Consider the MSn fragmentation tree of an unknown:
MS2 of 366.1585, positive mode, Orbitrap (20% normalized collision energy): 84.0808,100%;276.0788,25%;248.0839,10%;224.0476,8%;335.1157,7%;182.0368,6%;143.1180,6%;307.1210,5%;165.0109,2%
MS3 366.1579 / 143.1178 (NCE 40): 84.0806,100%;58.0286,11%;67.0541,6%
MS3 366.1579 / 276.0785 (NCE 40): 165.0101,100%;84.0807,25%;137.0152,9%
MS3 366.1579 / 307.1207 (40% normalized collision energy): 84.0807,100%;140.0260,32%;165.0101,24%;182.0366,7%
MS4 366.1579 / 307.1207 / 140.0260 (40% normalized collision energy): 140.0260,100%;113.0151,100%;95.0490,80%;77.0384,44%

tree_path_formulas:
C18H25ClN3O3+, minus C11H10ClNO2 gives C7H15N2O+
C18H25ClN3O3+, minus C3H10N2O gives C15H15ClNO2+
C18H25ClN3O3+, minus C2H5NO gives C16H20ClN2O2+, minus C9H13NO2 gives C7H7ClN+
1. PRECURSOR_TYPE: [M+H]+
2. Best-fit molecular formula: C18H24ClN3O3
3. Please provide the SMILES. CNC(=O)C1(NC(=O)CC(NC(C)=O)c2ccc(Cl)cc2)CCCC1
